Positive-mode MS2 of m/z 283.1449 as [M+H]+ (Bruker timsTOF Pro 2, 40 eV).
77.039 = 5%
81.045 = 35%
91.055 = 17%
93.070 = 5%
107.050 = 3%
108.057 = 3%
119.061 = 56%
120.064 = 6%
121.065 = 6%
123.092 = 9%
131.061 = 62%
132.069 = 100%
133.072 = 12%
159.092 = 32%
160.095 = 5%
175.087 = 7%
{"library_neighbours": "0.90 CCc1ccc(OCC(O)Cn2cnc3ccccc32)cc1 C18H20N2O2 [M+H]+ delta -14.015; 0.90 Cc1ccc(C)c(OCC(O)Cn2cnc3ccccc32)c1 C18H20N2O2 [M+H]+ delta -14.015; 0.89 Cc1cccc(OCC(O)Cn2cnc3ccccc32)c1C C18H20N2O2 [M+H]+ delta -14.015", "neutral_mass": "282.1368", "formula": "C17H18N2O2", "fragments": "132.069 C8H8N2+; 131.061 C8H7N2+; 119.061 C7H7N2+", "diagnostic_ions": "77.039 = phenyl", "smiles": "Cc1ccc(OCC(O)Cn2cnc3ccccc32)cc1"}
